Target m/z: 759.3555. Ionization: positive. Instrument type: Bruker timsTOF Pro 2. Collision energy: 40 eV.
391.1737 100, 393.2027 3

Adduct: [2M+Na]+
Formula: C20H24N4O3
Fragments: 391.1737 C20H24N4NaO3+
Rdbe: 11
